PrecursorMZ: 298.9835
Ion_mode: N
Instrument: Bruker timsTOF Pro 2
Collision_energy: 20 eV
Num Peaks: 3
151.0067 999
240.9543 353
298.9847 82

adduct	[M-H]-
neutral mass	299.9906
formula	C10H9ClN4OS2
groups	amide, aniline nitrogen, thioether, benzene ring, aryl chloride
smiles	NC(=O)CSc1nnc(Nc2ccccc2Cl)s1
